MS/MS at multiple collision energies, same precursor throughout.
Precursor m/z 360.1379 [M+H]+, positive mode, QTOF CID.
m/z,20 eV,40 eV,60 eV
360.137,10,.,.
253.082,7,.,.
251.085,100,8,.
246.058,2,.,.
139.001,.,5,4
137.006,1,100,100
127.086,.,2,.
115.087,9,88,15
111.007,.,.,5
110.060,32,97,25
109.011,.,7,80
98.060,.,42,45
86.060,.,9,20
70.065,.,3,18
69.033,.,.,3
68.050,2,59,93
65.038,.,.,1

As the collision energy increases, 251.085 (C12H15N2O2S+) gives way to 137.006 (C7H5OS+) as the dominant ion.
Question: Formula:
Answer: C18H21N3O3S
Question: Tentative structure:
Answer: Cc1noc(C)c1CSc1ccccc1C(=O)N1CCC(C(N)=O)C1
